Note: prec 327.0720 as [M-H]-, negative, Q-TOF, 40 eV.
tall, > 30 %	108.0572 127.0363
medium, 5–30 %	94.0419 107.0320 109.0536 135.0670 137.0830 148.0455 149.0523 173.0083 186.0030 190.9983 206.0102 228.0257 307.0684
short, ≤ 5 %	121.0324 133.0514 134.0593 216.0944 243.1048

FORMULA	C13H14F2N4O2S
GROUPS	sulfonamide; benzene ring; pyrrolidine; aryl fluoride
SMILES	Cc1cc(S(=O)(=O)N2CCC(c3nnc[nH]3)C2)c(F)cc1F
NAME	3-[1-(2,4-difluoro-5-methylbenzenesulfonyl)pyrrolidin-3-yl]-4H-1,2,4-triazole
